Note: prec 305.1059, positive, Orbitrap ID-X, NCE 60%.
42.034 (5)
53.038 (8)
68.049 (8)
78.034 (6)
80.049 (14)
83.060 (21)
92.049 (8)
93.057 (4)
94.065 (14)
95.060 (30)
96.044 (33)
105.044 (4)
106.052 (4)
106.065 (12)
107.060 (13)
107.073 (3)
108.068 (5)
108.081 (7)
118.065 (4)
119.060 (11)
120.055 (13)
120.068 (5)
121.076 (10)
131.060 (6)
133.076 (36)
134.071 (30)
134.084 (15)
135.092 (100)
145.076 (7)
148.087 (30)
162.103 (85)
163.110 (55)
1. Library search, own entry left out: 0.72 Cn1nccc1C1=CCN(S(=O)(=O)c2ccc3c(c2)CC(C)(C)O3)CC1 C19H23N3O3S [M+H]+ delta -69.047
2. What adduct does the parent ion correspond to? [M+H]+
3. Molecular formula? C14H16N4O2S
4. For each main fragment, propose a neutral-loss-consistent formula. 163.110 C9H13N3+, 162.103 C9H12N3+, 135.092 C8H11N2+, 134.071 C7H8N3+, 133.076 C8H9N2+
5. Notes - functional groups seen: sulfonamide, pyridine, pyrazole
6. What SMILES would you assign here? Cn1cc(C2=CCCN(S(=O)(=O)c3ccccn3)C2)cn1
